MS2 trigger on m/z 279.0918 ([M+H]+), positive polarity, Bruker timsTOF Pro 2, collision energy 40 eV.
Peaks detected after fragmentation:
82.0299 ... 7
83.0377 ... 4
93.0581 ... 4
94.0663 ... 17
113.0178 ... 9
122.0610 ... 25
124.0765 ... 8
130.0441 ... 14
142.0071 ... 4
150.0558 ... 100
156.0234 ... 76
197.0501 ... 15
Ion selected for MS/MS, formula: C12H15N4O2S+. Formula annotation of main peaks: 197.0501 C7H9N4OS+, 156.0234 C5H6N3OS+, 150.0558 C8H8NO2+, 130.0441 C4H8N3S+, 124.0765 C7H10NO+, 122.0610 C7H8NO+, 113.0178 C4H5N2S+, 94.0663 C6H8N+. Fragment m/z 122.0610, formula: C7H8NO+. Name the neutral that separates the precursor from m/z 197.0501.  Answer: C5H6O. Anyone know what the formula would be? C12H14N4O2S. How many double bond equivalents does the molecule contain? 8. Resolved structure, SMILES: s1c(CC)nnc1NC(=O)c1coc(CC2CC2)n1. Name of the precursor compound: 2-(cyclopropylmethyl)-N-(5-ethyl-1,3,4-thiadiazol-2-yl)-1,3-oxazole-4-carboxamide.
